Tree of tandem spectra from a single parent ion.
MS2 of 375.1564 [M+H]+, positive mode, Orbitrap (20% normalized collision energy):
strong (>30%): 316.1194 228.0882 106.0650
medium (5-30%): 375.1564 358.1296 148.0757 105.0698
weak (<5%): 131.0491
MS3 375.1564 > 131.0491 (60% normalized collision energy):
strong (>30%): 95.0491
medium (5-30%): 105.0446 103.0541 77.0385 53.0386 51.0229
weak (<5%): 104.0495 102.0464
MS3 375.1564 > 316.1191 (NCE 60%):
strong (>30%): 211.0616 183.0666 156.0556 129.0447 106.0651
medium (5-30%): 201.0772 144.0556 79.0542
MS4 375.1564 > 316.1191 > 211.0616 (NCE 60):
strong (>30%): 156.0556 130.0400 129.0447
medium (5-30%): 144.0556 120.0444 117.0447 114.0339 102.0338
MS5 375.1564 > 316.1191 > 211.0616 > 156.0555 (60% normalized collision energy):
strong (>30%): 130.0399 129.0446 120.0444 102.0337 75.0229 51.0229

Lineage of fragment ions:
C20H19N6O2+ -(C11H12N6O)-> C9H7O+
C20H19N6O2+ -(C2H5NO)-> C18H14N5O+ -(C7H7N)-> C11H7N4O+ -(C2HNO)-> C9H6N3+
Elemental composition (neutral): C20H18N6O2
Compound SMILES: NC(=O)CC(Nc1nc2c(cnn2-c2ccccc2)c(=O)[nH]1)c1ccccc1
